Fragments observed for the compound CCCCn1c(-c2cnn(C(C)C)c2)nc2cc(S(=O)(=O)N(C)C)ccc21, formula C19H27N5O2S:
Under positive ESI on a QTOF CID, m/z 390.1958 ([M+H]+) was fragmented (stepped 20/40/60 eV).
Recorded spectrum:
**high [30-100%]** 390.1974 [C19H28N5O2S+], 184.0754
**mid [5-30%]** 292.0869 [C12H14N5O2S+], 348.1494 [C16H22N5O2S+], 282.1847, 240.1377, 334.1338 [C15H20N5O2S+], 226.1218
CCS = 202.7
